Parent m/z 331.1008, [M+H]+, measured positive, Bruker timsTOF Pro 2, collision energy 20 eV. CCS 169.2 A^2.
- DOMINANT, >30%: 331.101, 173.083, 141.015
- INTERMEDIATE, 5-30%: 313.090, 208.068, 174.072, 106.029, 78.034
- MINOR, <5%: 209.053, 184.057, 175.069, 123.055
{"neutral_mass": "330.0928", "fragments": "313.090 C16H11F2N4O+, 208.068 C10H8F2N3+, 173.083 C9H9N4+, 141.015 C7H3F2O+, 78.034 C5H4N+", "neutral_losses": "H2O (water) to 313.090", "formula": "C16H12F2N4O2", "rdbe": "12", "smiles": "O=C(NCCc1noc(-c2ccccn2)n1)c1cccc(F)c1F"}
